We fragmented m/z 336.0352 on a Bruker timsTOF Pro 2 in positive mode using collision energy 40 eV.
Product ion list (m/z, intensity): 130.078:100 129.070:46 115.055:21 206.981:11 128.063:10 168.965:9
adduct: [M+H]+
formula: C14H14BrN3O2
smiles: O=C(c1noc(C)n1)N1CC(Cc2ccc(Br)cc2)C1
